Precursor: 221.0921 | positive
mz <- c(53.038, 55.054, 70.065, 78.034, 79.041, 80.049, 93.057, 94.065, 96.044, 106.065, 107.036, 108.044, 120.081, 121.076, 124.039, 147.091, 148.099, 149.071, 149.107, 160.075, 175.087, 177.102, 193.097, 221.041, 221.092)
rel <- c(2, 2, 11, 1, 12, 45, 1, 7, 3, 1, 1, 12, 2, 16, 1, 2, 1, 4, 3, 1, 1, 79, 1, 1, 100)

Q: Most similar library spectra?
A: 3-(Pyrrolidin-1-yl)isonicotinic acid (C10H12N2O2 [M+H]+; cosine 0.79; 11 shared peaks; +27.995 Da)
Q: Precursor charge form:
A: [M+H]+
Q: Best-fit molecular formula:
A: C11H12N2O3
Q: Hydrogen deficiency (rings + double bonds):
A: 7
Q: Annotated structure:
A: O=C(O)C1CCCN1C(=O)c1ccncc1
Q: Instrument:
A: Orbitrap ID-X
Q: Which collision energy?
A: NCE 20/30/45/60 merged
